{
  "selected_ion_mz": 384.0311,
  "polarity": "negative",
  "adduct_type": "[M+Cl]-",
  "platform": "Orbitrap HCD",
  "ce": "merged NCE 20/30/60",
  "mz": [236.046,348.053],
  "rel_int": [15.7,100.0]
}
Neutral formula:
C19H12ClN3O2
PRECURSOR_FORMULA:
C19H12Cl2N3O2-
Which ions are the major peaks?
348.053 C19H11ClN3O2-, 236.046 C13H6N3O2-
Deduced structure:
O=C(Nc1cncc(-c2nc3ccccc3o2)c1)c1cccc(Cl)c1
